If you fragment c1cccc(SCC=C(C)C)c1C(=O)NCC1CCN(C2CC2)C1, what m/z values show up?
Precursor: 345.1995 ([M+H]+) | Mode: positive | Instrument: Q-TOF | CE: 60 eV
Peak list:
big peaks	137.006, 109.011
mid-size peaks	110.097, 70.065, 124.112, 122.097, 69.070, 108.081, 139.003
small peaks	82.065, 112.112
